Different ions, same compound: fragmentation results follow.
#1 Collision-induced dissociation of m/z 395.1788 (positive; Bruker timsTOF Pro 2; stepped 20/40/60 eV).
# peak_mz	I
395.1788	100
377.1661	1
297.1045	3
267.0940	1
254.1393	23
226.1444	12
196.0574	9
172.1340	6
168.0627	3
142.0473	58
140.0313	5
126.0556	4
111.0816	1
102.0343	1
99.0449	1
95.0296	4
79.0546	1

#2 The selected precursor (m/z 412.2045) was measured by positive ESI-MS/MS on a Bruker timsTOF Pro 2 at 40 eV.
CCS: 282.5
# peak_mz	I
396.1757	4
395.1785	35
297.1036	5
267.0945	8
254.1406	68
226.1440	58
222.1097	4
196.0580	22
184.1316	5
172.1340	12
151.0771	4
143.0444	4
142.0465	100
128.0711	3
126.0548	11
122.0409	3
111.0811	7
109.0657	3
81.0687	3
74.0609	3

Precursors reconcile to 394.1715 from 395.1788 as [M+H]+, 394.1707 from 412.2045 as [M+NH4]+.
{"formula": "C20H24F2N2O4", "fragments": "from the [M+H]+ precursor, 254.1393 C13H20NO4+, 196.0574 C10H8F2NO+, 172.1340 C9H18NO2+, 142.0473 C7H6F2N+, 140.0313 C7H4F2N+", "smiles": "O=C(C1CC(=O)N(c2c(F)cccc2F)C1)N1CCOCC2(CCOCC2)C1"}
